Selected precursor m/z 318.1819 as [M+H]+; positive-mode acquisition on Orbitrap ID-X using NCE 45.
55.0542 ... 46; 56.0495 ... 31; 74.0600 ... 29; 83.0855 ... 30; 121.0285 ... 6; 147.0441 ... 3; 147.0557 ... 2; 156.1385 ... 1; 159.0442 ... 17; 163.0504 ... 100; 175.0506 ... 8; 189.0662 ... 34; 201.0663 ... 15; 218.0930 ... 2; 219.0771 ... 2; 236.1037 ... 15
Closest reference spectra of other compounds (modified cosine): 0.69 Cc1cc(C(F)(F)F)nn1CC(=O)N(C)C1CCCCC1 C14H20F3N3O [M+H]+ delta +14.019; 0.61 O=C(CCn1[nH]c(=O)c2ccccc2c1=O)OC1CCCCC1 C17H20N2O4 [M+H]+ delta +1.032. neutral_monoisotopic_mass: 317.1739. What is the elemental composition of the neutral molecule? C17H23N3O3. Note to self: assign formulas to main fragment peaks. 189.0662 C10H9N2O2+; 163.0504 C8H7N2O2+; 83.0855 C6H11+; 56.0495 C3H6N+; 55.0542 C4H7+. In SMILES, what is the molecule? OC(CNC1CCCCC1)COc1ccc(-c2nnco2)cc1.
